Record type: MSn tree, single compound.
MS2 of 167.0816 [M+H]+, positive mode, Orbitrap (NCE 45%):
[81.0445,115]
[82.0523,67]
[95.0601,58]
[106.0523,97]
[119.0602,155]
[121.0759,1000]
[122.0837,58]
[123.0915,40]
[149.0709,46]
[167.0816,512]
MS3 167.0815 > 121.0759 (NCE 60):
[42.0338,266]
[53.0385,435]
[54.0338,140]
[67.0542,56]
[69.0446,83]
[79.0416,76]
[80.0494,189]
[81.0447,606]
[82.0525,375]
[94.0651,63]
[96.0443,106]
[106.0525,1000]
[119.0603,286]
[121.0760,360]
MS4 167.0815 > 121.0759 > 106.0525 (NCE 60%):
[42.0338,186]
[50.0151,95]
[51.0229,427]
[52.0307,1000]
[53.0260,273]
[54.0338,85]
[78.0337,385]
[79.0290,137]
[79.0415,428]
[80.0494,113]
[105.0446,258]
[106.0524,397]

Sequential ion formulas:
C8H11N2O2+ -(CH2O2)-> C7H9N2+ -(CH3)-> C6H6N2+
{"formula": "C8H10N2O2", "smiles": "O=C(O)C1CCn2ccnc2C1"}
